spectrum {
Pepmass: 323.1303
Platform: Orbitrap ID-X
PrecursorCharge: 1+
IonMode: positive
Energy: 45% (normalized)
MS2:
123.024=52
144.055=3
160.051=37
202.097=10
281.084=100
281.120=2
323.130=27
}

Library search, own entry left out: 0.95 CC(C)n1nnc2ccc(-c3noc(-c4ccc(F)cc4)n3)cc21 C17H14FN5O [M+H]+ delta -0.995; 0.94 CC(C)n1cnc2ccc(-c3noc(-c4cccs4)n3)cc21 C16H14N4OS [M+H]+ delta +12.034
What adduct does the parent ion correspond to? [M+H]+
What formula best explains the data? C18H15FN4O
MS2 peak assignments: 281.084 C15H10FN4O+
Which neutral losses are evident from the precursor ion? C3H6 (propene) to 281.084
Connectivity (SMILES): CCCn1cnc2ccc(-c3noc(-c4ccccc4F)n3)cc21
Identify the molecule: 6-[5-(2-FLUOROPHENYL)-1,2,4-OXADIAZOL-3-YL]-1-PROPYL-1H-1,3-BENZODIAZOLE
